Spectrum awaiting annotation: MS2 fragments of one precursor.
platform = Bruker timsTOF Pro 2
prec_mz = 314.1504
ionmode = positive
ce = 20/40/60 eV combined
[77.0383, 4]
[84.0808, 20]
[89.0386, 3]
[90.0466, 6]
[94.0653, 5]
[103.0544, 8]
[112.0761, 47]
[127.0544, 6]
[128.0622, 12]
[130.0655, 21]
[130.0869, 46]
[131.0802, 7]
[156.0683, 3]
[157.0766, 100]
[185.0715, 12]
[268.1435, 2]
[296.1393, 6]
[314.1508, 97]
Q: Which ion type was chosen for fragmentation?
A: [M+H]+
Q: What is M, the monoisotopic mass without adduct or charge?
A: 313.1426
Q: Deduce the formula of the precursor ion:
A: C17H20N3O3+
Q: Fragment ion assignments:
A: 296.1393 C17H18N3O2+, 185.0715 C11H9N2O+, 157.0766 C10H9N2+, 130.0869 C6H12NO2+, 130.0655 C9H8N+, 112.0761 C6H10NO+, 103.0544 C8H7+, 84.0808 C5H10N+
Q: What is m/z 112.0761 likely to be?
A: C6H10NO+
Q: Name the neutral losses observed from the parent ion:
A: H2O (water) to 296.1393
Q: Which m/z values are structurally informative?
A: 84.0808 = tetrahydropyridinium (piperidine type), 77.0383 = phenyl
Q: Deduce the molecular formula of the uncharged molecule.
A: C17H19N3O3
Q: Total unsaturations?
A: 10
Q: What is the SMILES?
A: n1cccn1-c1ccc(CC(=O)N2CCC(C(=O)O)CC2)cc1
